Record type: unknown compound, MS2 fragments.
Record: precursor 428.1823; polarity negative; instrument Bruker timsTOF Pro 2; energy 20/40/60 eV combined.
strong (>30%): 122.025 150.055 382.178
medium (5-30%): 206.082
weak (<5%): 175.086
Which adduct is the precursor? [M+HCOO]-
Provide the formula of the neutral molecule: C21H25N3O4
SMILES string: CNC(=O)c1ccc(CN(C)C(C)C(=O)Nc2ccc3c(c2)OCCO3)cc1
